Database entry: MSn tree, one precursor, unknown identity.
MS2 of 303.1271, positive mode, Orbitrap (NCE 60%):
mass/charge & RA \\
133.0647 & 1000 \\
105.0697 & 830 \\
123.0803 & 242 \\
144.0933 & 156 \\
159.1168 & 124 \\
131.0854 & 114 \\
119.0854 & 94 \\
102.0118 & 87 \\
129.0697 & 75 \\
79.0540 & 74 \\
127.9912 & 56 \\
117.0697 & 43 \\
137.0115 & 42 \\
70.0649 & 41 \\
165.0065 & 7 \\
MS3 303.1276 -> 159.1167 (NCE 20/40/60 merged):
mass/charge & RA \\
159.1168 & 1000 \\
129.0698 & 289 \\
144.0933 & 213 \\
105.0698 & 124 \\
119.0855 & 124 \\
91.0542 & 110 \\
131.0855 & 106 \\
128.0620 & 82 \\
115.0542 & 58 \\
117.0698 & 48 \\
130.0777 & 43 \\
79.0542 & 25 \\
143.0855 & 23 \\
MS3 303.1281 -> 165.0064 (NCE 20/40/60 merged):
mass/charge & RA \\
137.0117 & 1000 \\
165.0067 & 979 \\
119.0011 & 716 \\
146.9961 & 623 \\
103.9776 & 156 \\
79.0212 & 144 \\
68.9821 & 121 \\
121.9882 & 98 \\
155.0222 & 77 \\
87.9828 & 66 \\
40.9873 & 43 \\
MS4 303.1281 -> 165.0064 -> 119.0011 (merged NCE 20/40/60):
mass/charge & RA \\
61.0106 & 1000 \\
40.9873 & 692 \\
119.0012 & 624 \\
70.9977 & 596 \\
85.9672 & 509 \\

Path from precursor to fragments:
C15H19N4OS+ -(C3H4N4OS)-> C12H15+
1. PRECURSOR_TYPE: [M+H]+
2. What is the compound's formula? C15H18N4OS
3. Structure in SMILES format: Cc1ccc(C)c(C2CCCN2C(=O)Nc2cnns2)c1
